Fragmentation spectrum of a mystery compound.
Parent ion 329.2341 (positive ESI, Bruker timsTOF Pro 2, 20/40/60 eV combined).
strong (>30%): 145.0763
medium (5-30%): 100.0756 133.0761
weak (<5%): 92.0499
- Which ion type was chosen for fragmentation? [M+H]+
- Suggest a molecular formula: C19H28N4O
- Structure, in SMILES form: c1cc(C)cc2ncc(CN3CCCC(CN4CCOCC4)C3)n12
